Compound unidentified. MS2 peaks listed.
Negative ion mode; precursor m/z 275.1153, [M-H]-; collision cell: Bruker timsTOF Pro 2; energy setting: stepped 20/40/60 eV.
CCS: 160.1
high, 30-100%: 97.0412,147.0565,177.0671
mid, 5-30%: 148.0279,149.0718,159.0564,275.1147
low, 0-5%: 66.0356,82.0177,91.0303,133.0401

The [M-H]- assignment implies a neutral mass of 275.1153 + 1.0073 = 276.1226 Da.
Candidates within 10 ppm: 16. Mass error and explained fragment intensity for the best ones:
C13H16N4O3 +1.2 ppm, 98%
C8H19F3N4OS -2.1 ppm, 50%
C10H17FN4O4 -2.9 ppm, 24%
C8H17ClN8O +4.3 ppm, 81%
C11H21N2O4P -4.8 ppm, 24%
Highest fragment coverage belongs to C13H16N4O3, which deviates by +1.2 ppm and has RDBE 8.
Fragments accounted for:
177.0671 C9H9N2O2-, loss of C4H6N2O
159.0564 C9H7N2O-, loss of C4H8N2O2
149.0718 C8H9N2O-, loss of C5H6N2O2
148.0279 C7H4N2O2-, loss of C6H11N2O
147.0565 C8H7N2O-, loss of C5H8N2O2
97.0412 C4H5N2O-, loss of C9H10N2O2
66.0356 C4H4N-, loss of C9H11N3O3
Matched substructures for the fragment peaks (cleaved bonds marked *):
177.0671 *C1COCC1NC(=O)c1ccc[nH]1
97.0412 *Oc1cnn(C)c1
66.0356 *c1ccc[nH]1
The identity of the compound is c1nn(C)cc1OC1COCC1NC(=O)c1ccc[nH]1, formula C13H16N4O3.
